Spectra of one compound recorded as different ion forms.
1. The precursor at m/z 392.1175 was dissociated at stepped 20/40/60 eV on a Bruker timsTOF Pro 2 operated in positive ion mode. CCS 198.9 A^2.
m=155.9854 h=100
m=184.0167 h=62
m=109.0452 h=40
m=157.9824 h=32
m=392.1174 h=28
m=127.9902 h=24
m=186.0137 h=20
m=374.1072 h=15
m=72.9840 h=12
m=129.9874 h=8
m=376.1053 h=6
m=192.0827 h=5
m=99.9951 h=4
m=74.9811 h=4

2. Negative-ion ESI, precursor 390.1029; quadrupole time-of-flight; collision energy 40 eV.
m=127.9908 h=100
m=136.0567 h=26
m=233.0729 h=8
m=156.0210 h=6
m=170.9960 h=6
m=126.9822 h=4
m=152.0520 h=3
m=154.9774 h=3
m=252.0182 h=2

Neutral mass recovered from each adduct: 391.1102 from 392.1175 as [M+H]+; 391.1102 from 390.1029 as [M-H]-.
{"formula": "C19H19ClFN3O3", "fragments": "from the [M+H]+ precursor, 374.1072 C19H18ClFN3O2+; 192.0827 C11H11FNO+; 127.9902 C5H3ClNO+; 109.0452 C7H6F+; 99.9951 C4H3ClN+", "smiles": "CCOc1ncc(C(=O)NC2CCN(Cc3ccc(F)cc3)C2=O)cc1Cl", "name": "5-chloro-6-ethoxy-N-{1-[(4-fluorophenyl)methyl]-2-oxopyrrolidin-3-yl}pyridine-3-carboxamide"}
